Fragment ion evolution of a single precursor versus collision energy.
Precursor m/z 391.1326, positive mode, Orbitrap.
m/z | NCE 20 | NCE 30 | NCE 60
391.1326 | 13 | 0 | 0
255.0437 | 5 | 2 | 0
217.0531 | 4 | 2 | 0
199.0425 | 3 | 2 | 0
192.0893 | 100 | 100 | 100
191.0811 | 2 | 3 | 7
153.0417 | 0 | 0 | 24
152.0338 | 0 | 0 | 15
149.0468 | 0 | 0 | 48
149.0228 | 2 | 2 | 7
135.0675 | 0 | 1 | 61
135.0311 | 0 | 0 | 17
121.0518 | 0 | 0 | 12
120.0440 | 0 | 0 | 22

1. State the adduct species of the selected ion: [M+H]+
2. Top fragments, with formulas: 192.0893 C10H12N2O2+, 149.0468 C8H7NO2+, 135.0675 C8H9NO+, 135.0311 C7H5NO2+, 121.0518 C7H7NO+, 120.0440 C7H6NO+
3. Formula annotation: C19H22N2O5S
4. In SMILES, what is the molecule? COc1cc(C)c(C)cc1S(=O)(=O)Nc1ccc2c(c1)C(=O)N(C)CCO2
